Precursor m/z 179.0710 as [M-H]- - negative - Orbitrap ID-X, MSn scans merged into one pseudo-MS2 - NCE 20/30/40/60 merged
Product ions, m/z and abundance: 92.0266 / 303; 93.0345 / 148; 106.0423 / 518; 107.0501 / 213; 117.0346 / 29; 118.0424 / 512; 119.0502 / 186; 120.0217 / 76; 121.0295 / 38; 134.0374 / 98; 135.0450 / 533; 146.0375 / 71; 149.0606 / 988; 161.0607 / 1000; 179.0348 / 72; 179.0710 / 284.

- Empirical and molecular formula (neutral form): C10H12O3
- Tentative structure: CC(=O)c1ccc(O)c(CCO)c1
